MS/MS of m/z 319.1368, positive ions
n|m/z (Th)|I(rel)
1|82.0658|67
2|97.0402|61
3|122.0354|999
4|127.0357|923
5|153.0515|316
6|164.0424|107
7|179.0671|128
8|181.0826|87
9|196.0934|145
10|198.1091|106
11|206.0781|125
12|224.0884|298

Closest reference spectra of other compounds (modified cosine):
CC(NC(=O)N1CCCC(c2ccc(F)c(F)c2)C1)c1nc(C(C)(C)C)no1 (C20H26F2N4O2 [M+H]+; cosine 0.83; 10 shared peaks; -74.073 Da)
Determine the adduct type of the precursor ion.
[M+H]+
Neutral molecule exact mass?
318.1292
Provide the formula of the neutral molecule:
C16H16F2N4O
Annotate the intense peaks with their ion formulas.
224.0884 C12H12F2NO+; 206.0781 C12H10F2N+; 196.0934 C11H12F2N+; 179.0671 C11H9F2+; 164.0424 C10H6F2+; 153.0515 C9H7F2+; 127.0357 C7H5F2+; 122.0354 C5H4N3O+
What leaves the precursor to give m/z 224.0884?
C4H5N3
Functional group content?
urea; benzene ring; piperidine; aryl fluoride
Proposed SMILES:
O=C(Nc1ccnnc1)N1CCCC(c2ccc(F)c(F)c2)C1
Title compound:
3-(3,4-difluorophenyl)-N-(pyridazin-4-yl)piperidine-1-carboxamide
Which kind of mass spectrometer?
Bruker timsTOF Pro 2
Which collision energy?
40 eV
Collision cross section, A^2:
171.0
